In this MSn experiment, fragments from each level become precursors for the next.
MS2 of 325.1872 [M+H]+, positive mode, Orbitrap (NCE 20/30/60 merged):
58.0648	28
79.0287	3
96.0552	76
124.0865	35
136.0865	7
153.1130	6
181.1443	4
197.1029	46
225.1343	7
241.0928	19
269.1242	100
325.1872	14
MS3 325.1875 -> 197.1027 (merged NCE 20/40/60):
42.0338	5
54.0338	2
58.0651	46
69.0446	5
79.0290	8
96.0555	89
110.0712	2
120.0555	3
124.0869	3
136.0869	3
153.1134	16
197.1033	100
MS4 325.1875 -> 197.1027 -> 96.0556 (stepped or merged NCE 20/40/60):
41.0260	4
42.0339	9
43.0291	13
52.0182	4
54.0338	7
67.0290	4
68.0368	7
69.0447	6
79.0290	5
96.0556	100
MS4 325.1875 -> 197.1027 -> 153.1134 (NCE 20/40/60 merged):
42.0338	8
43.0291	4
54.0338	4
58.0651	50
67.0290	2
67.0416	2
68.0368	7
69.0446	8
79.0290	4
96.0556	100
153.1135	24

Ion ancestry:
C15H25N4O4+ -(C7H12O2)-> C8H13N4O2+ -(C4H7NO2)-> C4H6N3+
C15H25N4O4+ -(C7H12O2)-> C8H13N4O2+ -(CO2)-> C7H13N4+
Formula: C15H24N4O4
Class: Organoheterocyclic compounds / Pyrrolopyrazoles
Smiles: CCOC(=O)n1nc(N)c2c1C(C)(C)N(C(=O)OC(C)(C)C)C2
